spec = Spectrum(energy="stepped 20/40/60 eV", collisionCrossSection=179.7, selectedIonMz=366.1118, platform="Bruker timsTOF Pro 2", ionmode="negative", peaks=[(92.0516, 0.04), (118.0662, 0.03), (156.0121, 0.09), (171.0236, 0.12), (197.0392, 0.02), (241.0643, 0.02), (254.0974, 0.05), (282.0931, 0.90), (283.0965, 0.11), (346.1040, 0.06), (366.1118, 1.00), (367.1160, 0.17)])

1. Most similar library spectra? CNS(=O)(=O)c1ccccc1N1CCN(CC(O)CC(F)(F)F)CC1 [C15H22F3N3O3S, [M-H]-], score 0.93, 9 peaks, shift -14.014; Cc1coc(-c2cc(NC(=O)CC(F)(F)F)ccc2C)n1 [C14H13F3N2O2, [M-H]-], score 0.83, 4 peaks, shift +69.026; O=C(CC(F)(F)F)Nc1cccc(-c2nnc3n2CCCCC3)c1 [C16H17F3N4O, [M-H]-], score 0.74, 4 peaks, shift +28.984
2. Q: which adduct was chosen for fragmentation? [M-H]-
3. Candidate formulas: C11H20Cl2FN9 (-3.3 ppm), C14H20F3N3O3S (+3.6 ppm), C19H17N3O5 (+6.1 ppm); 98 CHNOPSFCl formulas within 10 ppm
4. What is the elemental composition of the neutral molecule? C14H20F3N3O3S
5. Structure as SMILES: NS(=O)(=O)c1ccccc1N1CCN(CC(O)CC(F)(F)F)CC1
